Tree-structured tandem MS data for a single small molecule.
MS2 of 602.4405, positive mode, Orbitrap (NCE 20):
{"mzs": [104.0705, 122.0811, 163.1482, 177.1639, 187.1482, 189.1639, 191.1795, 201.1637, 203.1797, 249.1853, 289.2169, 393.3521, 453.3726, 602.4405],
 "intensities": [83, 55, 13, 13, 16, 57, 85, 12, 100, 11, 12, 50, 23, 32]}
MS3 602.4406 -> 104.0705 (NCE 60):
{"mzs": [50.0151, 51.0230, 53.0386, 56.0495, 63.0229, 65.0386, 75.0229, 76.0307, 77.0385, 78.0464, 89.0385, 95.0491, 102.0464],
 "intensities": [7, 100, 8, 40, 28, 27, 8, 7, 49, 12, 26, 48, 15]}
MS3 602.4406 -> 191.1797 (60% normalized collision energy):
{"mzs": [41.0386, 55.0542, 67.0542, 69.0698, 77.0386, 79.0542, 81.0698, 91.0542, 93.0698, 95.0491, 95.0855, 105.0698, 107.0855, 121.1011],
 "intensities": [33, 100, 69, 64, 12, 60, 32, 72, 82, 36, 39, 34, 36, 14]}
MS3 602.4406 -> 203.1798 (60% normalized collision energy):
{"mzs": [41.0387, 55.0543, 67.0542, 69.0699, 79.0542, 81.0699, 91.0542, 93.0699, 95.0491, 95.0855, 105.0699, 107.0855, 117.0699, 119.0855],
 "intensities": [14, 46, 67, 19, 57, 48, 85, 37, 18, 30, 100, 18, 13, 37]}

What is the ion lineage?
C36H60NO6+ -(C32H50O4)-> C4H10NO2+
C36H60NO6+ -(C22H37NO6)-> C14H23+
C36H60NO6+ -(C21H37NO6)-> C15H23+
- Which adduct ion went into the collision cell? [M+H]+
- What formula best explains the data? C36H59NO6
- Deduced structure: C=C(C)C1CCC2(C(=O)OCC(N)(CO)CO)CCC3(C)C(CCC4C5(C)CCC(OC(C)=O)C(C)(C)C5CCC43C)C12
